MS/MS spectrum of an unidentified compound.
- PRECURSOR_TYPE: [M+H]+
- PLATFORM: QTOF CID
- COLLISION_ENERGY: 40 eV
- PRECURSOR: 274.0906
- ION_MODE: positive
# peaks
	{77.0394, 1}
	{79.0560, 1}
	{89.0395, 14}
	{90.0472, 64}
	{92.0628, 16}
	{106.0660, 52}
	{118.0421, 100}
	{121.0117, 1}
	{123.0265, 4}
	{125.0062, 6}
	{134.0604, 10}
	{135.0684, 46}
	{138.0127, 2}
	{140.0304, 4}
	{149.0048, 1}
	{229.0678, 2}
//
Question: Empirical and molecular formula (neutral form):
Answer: C15H15NO2S
Question: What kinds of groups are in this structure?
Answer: amide; methoxy; thioether; benzene ring
Question: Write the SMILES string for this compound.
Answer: c1cc(SCc2ccc(C(N)=O)cc2)ccc1OC
Question: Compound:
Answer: 4-{[(4-methoxyphenyl)sulfanyl]methyl}benzamide
